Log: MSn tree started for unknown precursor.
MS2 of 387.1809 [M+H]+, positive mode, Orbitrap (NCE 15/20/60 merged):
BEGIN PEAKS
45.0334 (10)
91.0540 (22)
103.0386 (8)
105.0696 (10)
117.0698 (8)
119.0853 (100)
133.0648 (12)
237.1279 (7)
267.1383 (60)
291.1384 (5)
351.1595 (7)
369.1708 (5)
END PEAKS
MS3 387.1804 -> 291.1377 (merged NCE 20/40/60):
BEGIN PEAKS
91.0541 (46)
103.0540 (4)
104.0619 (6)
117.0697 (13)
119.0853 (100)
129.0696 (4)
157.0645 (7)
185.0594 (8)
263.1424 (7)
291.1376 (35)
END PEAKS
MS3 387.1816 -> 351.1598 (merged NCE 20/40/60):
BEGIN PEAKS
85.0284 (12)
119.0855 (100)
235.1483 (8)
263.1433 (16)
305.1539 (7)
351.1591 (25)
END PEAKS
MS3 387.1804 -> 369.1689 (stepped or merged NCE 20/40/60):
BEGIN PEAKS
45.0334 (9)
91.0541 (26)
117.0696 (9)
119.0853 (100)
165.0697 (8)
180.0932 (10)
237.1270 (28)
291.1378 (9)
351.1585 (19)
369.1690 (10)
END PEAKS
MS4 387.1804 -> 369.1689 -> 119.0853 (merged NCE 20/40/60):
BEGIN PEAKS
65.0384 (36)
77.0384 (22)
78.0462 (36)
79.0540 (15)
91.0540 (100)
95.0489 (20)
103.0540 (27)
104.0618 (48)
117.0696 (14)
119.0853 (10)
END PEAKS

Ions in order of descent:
C22H27O6+ -(C2H8O4)-> C20H19O2+
C22H27O6+ -(H4O2)-> C22H23O4+
C22H27O6+ -(H2O)-> C22H25O5+ -(C13H14O5)-> C9H11+
Question: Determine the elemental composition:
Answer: C22H26O6
Question: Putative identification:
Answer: Tofogliflozin
Question: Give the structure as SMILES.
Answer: CCc1ccc(Cc2ccc3c(c2)C2(OC3)OC(CO)C(O)C(O)C2O)cc1
